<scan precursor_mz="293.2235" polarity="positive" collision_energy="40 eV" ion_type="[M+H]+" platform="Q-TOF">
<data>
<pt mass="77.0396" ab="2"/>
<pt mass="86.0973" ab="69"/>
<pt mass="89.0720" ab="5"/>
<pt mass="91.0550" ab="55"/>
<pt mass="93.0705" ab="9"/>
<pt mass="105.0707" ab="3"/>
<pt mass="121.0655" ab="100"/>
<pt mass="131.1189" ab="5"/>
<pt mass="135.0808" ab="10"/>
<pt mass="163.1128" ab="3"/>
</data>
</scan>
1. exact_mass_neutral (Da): 292.2151
2. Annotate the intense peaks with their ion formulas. 131.1189 C6H15N2O+, 121.0655 C8H9O+, 105.0707 C8H9+, 93.0705 C7H9+, 91.0550 C7H7+, 89.0720 C3H9N2O+, 86.0973 C5H12N+
3. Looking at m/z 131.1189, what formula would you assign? C6H15N2O+
4. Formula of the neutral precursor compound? C17H28N2O2
5. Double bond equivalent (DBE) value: 5
6. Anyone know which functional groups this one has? amide; methoxy; tertiary amine; benzene ring
7. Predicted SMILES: COc1ccccc1CC(C)(C)NC(=O)CN(C)C(C)C
